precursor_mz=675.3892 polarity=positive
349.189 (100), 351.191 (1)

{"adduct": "[2M+Na]+", "formula": "C20H26N2O2", "precursor_ion": "C40H52N4NaO4+", "fragments": "349.189 C20H26N2NaO2+", "instrument": "Bruker timsTOF Pro 2", "collision_energy": "20 eV", "ccs": "255.5"}
